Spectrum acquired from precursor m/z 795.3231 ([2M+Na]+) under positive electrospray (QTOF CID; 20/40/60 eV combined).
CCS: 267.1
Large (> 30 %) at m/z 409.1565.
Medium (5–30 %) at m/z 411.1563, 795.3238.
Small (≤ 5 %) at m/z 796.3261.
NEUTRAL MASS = 386.1664
FORMULA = C21H26N2O3S
